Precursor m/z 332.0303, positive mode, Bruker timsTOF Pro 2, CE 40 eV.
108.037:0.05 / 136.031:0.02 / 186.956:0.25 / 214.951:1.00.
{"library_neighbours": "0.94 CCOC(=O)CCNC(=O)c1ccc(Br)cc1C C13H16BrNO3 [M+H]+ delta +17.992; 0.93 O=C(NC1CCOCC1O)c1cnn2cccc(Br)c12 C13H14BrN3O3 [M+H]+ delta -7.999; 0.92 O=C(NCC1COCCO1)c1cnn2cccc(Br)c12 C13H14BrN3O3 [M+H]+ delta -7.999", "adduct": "[M+H]+", "neutral_mass": "331.0219", "formula": "C13H15BrFNO3", "fragments": "214.951 C8H5BrFO+, 186.956 C7H5BrF+, 108.037 C7H5F+", "smiles": "Cc1c(Br)ccc(F)c1C(=O)N1CC(O)CC(O)C1"}
